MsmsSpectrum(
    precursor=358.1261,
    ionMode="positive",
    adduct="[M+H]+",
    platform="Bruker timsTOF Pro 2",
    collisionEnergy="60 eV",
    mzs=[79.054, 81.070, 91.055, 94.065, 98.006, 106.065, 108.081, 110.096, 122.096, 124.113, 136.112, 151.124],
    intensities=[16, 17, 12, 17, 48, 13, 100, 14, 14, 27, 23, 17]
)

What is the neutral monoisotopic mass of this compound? 357.1181. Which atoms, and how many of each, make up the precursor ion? C15H24N3O3S2+. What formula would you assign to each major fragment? 151.124 C9H15N2+; 136.112 C9H14N+; 124.113 C8H14N+; 108.081 C7H10N+; 98.006 C4H4NS+; 94.065 C6H8N+; 81.070 C6H9+; 79.054 C6H7+. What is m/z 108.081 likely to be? C7H10N+. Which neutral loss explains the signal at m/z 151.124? C6H9NO3S2. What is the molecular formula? C15H23N3O3S2. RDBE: 6. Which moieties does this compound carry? tertiary amine; sulfonamide; piperidine; thiazole. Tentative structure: CN(Cc1nccs1)C1CC12CCN(S(=O)(=O)C1COC1)CC2.
